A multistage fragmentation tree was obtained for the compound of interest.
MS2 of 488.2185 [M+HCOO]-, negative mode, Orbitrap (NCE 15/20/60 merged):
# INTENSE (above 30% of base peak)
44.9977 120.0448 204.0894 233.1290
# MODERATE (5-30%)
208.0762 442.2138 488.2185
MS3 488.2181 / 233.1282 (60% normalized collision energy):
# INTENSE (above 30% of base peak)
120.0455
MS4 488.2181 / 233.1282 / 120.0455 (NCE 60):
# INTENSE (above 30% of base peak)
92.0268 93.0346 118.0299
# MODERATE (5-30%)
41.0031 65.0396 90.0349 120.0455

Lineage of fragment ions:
C28H30N3O5-, minus C15H13NO3 gives C13H17N2O2-, minus C6H11NO gives C7H6NO-
1. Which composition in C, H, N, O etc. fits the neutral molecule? C27H29N3O3
2. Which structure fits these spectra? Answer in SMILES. CCOc1ccc(N2CC(CNC(=O)NC(c3ccccc3)c3ccccc3)CC2=O)cc1
